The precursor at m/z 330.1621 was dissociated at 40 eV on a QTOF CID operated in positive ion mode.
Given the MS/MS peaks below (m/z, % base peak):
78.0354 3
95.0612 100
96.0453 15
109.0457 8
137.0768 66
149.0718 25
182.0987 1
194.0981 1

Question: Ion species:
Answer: [M+H]+
Question: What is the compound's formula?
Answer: C18H20FN3O2
Question: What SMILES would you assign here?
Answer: CC(C)(C(=O)NCCC(=O)Nc1ccncc1)c1ccc(F)cc1
